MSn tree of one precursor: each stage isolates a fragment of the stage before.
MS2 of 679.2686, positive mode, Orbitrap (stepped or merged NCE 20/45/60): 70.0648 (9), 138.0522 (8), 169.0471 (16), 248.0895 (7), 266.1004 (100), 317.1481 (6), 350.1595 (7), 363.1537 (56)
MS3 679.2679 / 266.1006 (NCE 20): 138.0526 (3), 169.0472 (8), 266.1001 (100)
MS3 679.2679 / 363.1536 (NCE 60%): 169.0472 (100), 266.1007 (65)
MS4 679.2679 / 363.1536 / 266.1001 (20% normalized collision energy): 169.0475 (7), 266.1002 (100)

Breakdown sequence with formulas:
C30H44N2NaO14+, minus C19H27NO9 gives C11H17NNaO5+
C30H44N2NaO14+, minus C14H20O8 gives C16H24N2NaO6+, minus C5H7NO gives C11H17NNaO5+
Q: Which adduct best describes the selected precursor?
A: [M+Na]+
Q: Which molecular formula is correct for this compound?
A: C30H44N2O14
Q: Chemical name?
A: amyloid P-IN-1
Q: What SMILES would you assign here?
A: O=C(OCOC(=O)C1CCCN1C(=O)CCCCC(=O)N1CCCC1C(=O)OCOC(=O)OC1CCOCC1)OC1CCOCC1
